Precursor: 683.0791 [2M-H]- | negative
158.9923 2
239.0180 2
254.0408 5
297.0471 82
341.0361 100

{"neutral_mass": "342.0434", "formula": "C12H11FN4O5S", "fragments": "341.0361 C12H10FN4O5S-; 254.0408 C10H9FN3O2S-", "groups": "carboxylic acid; amide; sulfonamide; benzene ring; pyrazole; aryl fluoride", "smiles": "NC(=O)Cn1cc(NS(=O)(=O)c2cc(F)cc(C(=O)O)c2)cn1", "instrument": "Bruker timsTOF Pro 2", "collision_energy": "40 eV", "ccs": "224.7"}
